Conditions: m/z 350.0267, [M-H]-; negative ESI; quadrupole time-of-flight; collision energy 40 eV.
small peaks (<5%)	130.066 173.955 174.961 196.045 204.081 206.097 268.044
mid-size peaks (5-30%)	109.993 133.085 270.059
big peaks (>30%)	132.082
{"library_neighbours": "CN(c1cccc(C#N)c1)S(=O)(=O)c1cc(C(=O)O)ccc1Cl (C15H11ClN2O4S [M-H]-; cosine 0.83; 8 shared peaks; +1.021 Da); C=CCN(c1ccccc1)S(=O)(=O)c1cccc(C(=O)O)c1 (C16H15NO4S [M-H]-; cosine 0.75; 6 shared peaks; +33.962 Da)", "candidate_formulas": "C11H17ClF3NO2S2 (-0.4 ppm), C16H14ClNO4S (+2.2 ppm), C10H16ClF2NO6S (-4.3 ppm), C17H7ClFN5O (+4.7 ppm), C16H7FN5O2P (+5.2 ppm); 118 CHNOPSFCl formulas within 10 ppm", "formula": "C16H14ClNO4S", "precursor_ion": "C16H13ClNO4S-", "smiles": "O=C(O)c1ccc(Cl)c(S(=O)(=O)Nc2ccc3c(c2)CCC3)c1"}
